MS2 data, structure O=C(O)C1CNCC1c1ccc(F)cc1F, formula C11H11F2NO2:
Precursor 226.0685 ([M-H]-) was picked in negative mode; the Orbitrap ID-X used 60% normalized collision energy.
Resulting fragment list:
93.0141/45 (C6H2F-)|101.0393/5 (C8H5-)|113.0204/14 (C6H3F2-)|113.0393/29|119.0498/3|121.0454/6 (C8H6F-)|133.0454/100 (C9H6F-)|135.0246/14 (C8H4FO-)|148.0325/3 (C9H5FO-)|149.0402/96 (C9H6FO-)|177.0351/6 (C10H6FO2-)
